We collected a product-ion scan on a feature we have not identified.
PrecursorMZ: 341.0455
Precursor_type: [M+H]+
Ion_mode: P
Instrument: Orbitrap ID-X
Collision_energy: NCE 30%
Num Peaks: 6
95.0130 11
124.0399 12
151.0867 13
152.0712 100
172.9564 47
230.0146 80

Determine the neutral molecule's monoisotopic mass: 340.0381
What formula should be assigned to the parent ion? C15H15Cl2N2O3+
Note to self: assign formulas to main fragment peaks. 172.9564 C7H3Cl2O+, 152.0712 C8H10NO2+, 151.0867 C8H11N2O+, 124.0399 C6H6NO2+, 95.0130 C5H3O2+
Interpret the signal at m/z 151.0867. C8H11N2O+
What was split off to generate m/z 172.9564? C8H12N2O2
Give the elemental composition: C15H14Cl2N2O3
Determine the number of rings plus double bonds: 9
Contained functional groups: amide; benzene ring; furan; aryl chloride
Structure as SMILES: O=C(NCCCNC(=O)c1cc(Cl)ccc1Cl)c1ccco1
